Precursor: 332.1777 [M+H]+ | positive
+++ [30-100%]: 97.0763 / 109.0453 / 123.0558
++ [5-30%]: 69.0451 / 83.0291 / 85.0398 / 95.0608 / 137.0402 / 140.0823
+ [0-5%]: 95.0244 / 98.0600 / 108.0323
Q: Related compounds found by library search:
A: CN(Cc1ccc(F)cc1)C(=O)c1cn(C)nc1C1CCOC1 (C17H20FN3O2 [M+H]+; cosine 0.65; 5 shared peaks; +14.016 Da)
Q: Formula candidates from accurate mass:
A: C18H22FN3O2 (+2.5 ppm), C21H21N3O (+5.9 ppm), C9H26ClN7O4 (-9.2 ppm); 38 CHNOPSFCl formulas within 10 ppm
Q: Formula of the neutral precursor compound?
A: C18H22FN3O2
Q: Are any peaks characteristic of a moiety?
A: 109.0453 = fluorobenzyl
Q: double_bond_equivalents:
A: 9
Q: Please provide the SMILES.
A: C(C)(C)Cn1ncc(C(=O)NC2COc3cccc(F)c32)c1CC
Q: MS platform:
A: Bruker timsTOF Pro 2
Q: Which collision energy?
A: 60 eV
Q: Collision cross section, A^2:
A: 185.7
